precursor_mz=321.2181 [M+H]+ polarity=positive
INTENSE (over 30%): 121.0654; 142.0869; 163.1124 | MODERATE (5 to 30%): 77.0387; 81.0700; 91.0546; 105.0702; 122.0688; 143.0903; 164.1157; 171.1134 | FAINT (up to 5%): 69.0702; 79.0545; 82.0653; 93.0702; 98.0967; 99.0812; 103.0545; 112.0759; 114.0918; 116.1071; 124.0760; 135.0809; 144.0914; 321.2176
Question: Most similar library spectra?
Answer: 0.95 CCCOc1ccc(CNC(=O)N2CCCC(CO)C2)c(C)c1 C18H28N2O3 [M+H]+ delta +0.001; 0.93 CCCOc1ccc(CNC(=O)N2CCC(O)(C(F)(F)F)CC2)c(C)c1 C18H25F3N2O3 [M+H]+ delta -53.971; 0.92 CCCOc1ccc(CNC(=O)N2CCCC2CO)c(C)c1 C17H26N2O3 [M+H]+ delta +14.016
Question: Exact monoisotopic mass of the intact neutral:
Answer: 320.2100
Question: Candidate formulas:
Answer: C18H28N2O3 (+2.6 ppm), C13H29ClN6O (+5.3 ppm), C13H26F2N6O (-8.7 ppm); 15 CHNOPSFCl formulas within 10 ppm
Question: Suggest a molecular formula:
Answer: C18H28N2O3
Question: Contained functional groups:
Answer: alcohol; urea; benzene ring; piperidine
Question: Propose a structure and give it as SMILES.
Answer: C(NC(=O)N1CCC(CO)CC1)c1ccc(OCCC)cc1C
Question: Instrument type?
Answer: Bruker timsTOF Pro 2
Question: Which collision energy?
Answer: stepped 20/40/60 eV
Question: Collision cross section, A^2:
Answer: 186.2
